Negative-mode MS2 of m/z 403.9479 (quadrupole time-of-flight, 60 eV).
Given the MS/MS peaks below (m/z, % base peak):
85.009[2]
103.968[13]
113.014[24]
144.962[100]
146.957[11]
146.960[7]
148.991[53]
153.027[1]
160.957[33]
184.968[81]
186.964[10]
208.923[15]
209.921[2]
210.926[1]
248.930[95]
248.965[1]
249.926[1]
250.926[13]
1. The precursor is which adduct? [M-H]-
2. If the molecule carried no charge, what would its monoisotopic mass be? 404.9553
3. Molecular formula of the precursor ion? C14H6Cl2F2N3O3S-
4. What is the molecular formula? C14H7Cl2F2N3O3S
5. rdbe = 11
6. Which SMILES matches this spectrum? O=S(=O)(Nc1nnc(-c2ccc(F)c(F)c2)o1)c1cc(Cl)cc(Cl)c1
7. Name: 3,5-dichloro-N-[5-(3,4-difluorophenyl)-1,3,4-oxadiazol-2-yl]benzene-1-sulfonamide
